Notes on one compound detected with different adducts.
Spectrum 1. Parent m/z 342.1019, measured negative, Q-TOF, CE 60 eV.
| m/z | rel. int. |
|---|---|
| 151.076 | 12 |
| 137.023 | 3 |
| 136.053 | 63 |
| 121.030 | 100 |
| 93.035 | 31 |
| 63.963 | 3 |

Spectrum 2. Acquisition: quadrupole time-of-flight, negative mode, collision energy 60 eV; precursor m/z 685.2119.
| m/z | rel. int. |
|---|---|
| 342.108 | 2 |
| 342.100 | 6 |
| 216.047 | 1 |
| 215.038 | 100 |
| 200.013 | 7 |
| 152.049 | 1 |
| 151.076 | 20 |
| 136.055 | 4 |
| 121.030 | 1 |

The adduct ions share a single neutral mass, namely 343.1092 from 342.1019 as [M-H]-; 343.1096 from 685.2119 as [2M-H]-.
Identify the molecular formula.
C15H21NO6S
Main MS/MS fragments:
from the [M-H]- precursor, 151.076 C9H11O2-, 136.053 C8H8O2-, 93.035 C6H5O-
Structure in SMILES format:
COc1cc(C)c(S(=O)(=O)N2CCCCC2C(=O)O)cc1OC
